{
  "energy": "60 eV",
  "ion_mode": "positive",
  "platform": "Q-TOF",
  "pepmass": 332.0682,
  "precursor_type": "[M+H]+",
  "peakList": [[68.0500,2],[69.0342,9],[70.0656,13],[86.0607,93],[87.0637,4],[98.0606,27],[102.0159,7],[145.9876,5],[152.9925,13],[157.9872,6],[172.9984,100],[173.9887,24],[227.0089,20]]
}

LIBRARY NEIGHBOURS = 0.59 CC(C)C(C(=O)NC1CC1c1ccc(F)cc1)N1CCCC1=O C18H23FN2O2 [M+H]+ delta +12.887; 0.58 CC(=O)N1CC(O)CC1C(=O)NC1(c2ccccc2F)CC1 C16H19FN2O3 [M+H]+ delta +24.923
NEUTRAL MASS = 331.0602
CANDIDATE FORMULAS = C13H12F3N3O2S (+2.1 ppm), C10H11ClFN7O3 (+4.0 ppm), C10H10F5N3O4 (+5.4 ppm), C10H14Cl2F3N5 (+9.3 ppm); 81 CHNOPSFCl formulas within 10 ppm
FORMULA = C13H12F3N3O2S
DIAGNOSTIC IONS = 70.0656 = pyrrolinium (proline/pyrrolidine immonium)
SMILES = O=C1CCCN1CCc1nc(-c2cscc2C(F)(F)F)no1
